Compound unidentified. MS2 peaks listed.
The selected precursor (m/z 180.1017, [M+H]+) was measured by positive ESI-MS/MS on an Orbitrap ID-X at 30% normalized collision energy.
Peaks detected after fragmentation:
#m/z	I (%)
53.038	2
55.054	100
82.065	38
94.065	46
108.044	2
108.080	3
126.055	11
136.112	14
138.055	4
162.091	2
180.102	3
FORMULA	C10H13NO2
SMILES	Cc1c(C(=O)O)ccn1CC1CC1
